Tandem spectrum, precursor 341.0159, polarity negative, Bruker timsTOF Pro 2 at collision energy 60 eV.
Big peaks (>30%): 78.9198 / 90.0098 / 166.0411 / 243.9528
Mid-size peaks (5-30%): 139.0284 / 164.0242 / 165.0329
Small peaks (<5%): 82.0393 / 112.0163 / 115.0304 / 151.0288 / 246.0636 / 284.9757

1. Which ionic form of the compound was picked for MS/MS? [M-H]-
2. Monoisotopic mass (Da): 342.0229
3. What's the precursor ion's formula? C14H10BrN6-
4. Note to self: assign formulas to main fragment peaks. 243.9528 C10H3BrN3-, 166.0411 C10H4N3-, 78.9198 Br-
5. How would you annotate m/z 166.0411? C10H4N3-
6. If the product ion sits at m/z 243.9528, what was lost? C4H7N3
7. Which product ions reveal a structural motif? 78.9198 = bromide
8. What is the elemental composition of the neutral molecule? C14H11BrN6
9. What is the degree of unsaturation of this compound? 12
10. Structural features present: aniline nitrogen; nitrile; benzene ring; pyridine; aryl bromide
11. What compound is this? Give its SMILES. Cn1cnc(CNc2c(C#N)cnc3c(Br)cccc23)n1
